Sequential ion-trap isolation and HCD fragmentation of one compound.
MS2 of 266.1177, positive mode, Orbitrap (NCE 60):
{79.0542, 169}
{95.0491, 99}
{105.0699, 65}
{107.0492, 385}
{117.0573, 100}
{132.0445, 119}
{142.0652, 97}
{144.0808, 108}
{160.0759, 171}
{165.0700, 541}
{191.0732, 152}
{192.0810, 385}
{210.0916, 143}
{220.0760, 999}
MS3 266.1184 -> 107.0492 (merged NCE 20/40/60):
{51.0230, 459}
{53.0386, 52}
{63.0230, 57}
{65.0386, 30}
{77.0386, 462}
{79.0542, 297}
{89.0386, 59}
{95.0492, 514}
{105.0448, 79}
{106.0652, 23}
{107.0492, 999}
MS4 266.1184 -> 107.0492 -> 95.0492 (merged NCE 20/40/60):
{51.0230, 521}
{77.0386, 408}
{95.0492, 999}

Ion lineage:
C17H16NO2+ -(C10H9NO)-> C7H7O+ -(C)-> C6H7O+
ADDUCT: [M+H]+
FORMULA: C17H15NO2
SMILES: CCOc1ccccc1C=C1C(=O)Nc2ccccc21
